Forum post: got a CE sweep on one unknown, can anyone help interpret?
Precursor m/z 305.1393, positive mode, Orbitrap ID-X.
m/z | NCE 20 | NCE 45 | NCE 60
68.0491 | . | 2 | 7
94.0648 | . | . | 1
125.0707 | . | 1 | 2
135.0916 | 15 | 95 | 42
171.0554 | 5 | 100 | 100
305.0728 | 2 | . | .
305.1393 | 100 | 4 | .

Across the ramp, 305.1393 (C18H17N4O+) is the base peak at the low end and 171.0554 (C10H7N2O+) at the high end.
ADDUCT	[M+H]+
FORMULA	C18H16N4O
SMILES	Cc1cc(C(=O)Nc2cccc3ncccc23)nc(C2CC2)n1
